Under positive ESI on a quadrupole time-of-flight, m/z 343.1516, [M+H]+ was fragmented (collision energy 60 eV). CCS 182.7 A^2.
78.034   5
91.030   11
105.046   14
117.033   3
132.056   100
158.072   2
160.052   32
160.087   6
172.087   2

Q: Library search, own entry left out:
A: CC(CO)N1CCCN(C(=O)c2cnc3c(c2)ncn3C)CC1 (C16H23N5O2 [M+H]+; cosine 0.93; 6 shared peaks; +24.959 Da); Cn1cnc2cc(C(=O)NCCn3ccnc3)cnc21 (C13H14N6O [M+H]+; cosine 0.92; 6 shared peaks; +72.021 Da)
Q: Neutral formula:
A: C16H18N6O3
Q: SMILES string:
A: Cn1cc(OC2COCC2NC(=O)c2cnc3c(c2)ncn3C)cn1
